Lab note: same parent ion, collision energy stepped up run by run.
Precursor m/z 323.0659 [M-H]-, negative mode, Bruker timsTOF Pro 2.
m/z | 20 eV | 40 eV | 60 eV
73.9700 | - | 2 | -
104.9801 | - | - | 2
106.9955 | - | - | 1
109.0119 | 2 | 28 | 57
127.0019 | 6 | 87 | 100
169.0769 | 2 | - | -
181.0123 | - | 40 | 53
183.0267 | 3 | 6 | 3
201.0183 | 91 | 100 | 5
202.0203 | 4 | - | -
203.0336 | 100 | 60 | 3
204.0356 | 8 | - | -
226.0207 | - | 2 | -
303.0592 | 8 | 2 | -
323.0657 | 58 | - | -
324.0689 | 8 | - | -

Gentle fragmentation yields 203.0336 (C12H8FS-) as the main ion, while stronger fragmentation makes 127.0019 (C6H4FS-) the main ion.
1. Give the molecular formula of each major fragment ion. 203.0336 C12H8FS-; 201.0183 C12H6FS-; 127.0019 C6H4FS-; 109.0119 C6H5S-
2. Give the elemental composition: C18H13FN2OS
3. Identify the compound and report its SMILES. O=C(Nc1ccncc1)c1c(F)cccc1Sc1ccccc1
